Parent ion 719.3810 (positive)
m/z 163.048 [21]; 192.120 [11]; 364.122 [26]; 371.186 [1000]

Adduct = [2M+Na]+
Neutral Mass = 348.1962
Formula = C18H25FN4O2
Smiles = C1CCN(CC(=O)NC2CCCN(c3ccc(F)cc3C)C2)C(=O)N1
Instrument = Bruker timsTOF Pro 2
Collision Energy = 60 eV
Ccs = 261.8
